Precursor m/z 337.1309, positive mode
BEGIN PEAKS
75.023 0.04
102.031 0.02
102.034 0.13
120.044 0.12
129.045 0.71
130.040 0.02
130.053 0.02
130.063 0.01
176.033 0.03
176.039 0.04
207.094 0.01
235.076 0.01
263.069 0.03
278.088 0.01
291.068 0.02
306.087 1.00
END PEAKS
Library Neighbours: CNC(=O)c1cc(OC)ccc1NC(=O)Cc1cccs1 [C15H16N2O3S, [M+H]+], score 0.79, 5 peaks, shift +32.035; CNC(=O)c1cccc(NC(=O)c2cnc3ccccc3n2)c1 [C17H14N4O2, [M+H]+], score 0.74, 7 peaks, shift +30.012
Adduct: [M+H]+
Candidate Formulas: C11H22F2O9 (+1.3 ppm), C18H16N4O3 (+4.1 ppm), C14H22ClFN2O4 (-4.7 ppm), C15H22F2O4S (+8.7 ppm); 64 CHNOPSFCl formulas within 10 ppm
Formula: C18H16N4O3
Fragments: 306.087 C17H12N3O3+, 129.045 C8H5N2+, 120.044 C7H6NO+, 102.034 C7H4N+, 75.023 C6H3+
Smiles: CNC(=O)c1cc(OC)ccc1NC(=O)c1cnc2ccccc2n1
Instrument: Bruker timsTOF Pro 2
Collision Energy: 20/40/60 eV combined
Ccs: 180.3
